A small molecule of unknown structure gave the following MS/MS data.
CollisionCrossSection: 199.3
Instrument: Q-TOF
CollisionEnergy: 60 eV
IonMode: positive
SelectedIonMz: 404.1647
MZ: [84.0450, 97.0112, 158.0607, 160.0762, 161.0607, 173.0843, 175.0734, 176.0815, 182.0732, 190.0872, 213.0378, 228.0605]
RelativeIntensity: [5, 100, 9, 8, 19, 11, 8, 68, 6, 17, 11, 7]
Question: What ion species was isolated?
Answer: [M+H]+
Question: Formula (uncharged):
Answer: C20H25N3O4S
Question: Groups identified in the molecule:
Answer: amide; methoxy; tertiary amine; urea; benzene ring; thiophene
Question: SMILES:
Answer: CNC(=O)NC(=O)CCN1CCc2cc(OC)c(OC)cc2C1c1cccs1
